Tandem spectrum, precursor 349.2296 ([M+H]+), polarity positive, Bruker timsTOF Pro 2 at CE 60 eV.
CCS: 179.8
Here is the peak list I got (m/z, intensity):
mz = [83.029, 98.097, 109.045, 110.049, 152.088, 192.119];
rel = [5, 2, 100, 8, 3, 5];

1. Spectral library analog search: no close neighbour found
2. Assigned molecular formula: C20H29FN2O2
3. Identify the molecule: 1-{1-[(3-fluorophenyl)methyl]piperidine-3-carbonyl}-4-methoxyazepane
4. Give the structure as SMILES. COC1CCCN(C(=O)C2CCCN(Cc3cccc(F)c3)C2)CC1
